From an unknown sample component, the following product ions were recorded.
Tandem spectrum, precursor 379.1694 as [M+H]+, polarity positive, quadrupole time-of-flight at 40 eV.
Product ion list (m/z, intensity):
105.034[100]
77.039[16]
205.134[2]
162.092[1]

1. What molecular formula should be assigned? C19H26N2O4S
2. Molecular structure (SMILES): O=C(CS(=O)(=O)C1CCCC1)N1CCCN(C(=O)c2ccccc2)CC1
